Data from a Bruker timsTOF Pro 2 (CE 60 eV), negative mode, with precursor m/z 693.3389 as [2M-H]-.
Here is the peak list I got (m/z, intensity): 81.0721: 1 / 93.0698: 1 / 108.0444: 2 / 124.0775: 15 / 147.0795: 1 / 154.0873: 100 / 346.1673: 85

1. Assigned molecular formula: C19H25NO5
2. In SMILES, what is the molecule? COc1cccc(C(C)(CC(=O)O)NC(=O)C2CC23CCOCC3)c1
